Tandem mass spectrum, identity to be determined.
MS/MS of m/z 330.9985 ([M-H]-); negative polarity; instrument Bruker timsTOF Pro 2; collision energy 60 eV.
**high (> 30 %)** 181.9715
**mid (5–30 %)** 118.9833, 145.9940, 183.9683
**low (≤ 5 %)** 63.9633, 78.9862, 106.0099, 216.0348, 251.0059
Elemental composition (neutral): C12H13ClN2O3S2. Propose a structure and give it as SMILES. CC(C)(C(=O)Nc1nc2ccc(Cl)cc2s1)S(C)(=O)=O.
